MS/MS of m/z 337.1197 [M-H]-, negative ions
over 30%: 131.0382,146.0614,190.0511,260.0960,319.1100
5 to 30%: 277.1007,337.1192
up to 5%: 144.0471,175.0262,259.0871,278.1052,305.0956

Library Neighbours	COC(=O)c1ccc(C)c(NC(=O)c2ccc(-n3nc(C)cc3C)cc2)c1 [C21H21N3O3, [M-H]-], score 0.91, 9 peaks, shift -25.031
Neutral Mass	338.1267
Candidate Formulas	C19H18N2O4 (+0.9 ppm), C12H15F5N6 (-2.5 ppm), C20H19FN2S (+5.0 ppm), C8H19F4N6O2P (+7.8 ppm); 72 CHNOPSFCl formulas within 10 ppm
Formula	C19H18N2O4
Rdbe	12
Smiles	COC(=O)c1ccc(C)c(NC(=O)c2ccc3c(c2)CCC(=O)N3)c1
Instrument	Bruker timsTOF Pro 2
Collision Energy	40 eV
Ccs	189.9
